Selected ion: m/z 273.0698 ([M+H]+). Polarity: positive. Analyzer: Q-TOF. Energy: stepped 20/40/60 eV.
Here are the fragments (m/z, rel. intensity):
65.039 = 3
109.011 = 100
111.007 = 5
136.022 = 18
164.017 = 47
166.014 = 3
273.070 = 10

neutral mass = 272.0619
precursor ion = C14H13N2O2S+
fragments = 164.017 C8H6NOS+, 136.022 C7H6NS+
formula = C14H12N2O2S
rdbe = 10
groups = pyridine; thiophene
smiles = Cc1ccn(Cc2coc(-c3cccs3)n2)c(=O)c1
